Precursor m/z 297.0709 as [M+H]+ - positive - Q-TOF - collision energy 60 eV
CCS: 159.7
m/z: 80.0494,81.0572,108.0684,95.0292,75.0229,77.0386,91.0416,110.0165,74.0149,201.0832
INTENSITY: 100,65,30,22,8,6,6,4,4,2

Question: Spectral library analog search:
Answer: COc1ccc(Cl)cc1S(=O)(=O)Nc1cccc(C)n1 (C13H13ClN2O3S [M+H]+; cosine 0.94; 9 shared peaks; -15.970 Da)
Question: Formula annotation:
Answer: C13H13FN2O3S
Question: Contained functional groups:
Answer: methoxy; sulfonamide; benzene ring; pyridine; aryl fluoride
Question: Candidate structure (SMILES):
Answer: COc1ccc(F)cc1S(=O)(=O)Nc1cccc(C)n1
